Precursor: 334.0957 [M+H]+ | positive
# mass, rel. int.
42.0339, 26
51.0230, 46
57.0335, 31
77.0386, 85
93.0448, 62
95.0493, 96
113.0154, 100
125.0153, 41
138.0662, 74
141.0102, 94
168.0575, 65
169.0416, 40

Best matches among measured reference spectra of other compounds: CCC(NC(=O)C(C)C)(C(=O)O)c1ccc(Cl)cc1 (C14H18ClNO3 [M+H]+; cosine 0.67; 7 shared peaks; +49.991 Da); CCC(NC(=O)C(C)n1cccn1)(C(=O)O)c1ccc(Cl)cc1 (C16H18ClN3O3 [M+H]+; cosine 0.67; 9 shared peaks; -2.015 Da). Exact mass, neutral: 333.0880. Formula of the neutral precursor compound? C16H16ClN3O3. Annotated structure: n1c(C(=O)NC(CC)(C(=O)O)c2ccc(Cl)cc2)ccnc1C. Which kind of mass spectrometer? Orbitrap ID-X, MSn scans merged into one pseudo-MS2. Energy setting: NCE 20/30/40/60 merged.
